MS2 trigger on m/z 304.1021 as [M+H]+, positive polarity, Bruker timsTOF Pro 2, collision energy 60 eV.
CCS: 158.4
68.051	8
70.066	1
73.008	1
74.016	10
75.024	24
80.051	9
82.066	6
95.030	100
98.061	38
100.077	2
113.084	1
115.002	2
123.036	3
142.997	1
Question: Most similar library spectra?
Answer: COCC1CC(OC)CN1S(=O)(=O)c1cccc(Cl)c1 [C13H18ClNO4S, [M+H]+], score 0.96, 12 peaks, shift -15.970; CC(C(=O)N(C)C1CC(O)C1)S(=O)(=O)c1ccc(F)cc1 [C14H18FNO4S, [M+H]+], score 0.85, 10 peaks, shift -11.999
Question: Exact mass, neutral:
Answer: 303.0941
Question: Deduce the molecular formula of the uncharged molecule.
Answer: C13H18FNO4S
Question: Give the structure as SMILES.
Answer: O(C)C1CC(COC)N(S(=O)(=O)c2ccc(F)cc2)C1
